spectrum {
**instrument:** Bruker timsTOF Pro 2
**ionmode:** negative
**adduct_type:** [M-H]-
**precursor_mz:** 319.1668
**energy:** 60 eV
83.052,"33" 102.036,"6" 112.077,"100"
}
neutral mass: 320.1736
formula: C17H24N2O4
smiles: CCOCC1CCCN(C(=O)NCc2ccc(C(=O)O)cc2)C1
